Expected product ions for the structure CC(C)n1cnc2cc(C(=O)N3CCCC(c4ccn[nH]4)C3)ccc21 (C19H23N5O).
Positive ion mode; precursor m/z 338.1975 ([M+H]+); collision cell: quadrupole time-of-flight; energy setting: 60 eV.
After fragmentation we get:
weak (≤ 5 %):
159.092 135.056
medium (5–30 %):
187.088 90.034
strong (> 30 %):
117.045 145.041
